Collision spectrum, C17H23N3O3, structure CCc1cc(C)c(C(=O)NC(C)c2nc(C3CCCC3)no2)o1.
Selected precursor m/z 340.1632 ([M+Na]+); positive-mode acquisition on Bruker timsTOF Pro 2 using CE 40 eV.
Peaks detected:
s, 30-100%: 137.061 158.058
m, 5-30%: 83.049 202.084
